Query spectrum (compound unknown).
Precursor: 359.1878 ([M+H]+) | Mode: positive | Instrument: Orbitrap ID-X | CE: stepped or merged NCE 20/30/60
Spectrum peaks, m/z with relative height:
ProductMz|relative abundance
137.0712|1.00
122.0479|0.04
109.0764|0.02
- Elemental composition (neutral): C19H23FN4O2
- Proposed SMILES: CCc1c(C(=O)N2CCCN(C(=O)c3ccc(F)cc3)CC2)cnn1C
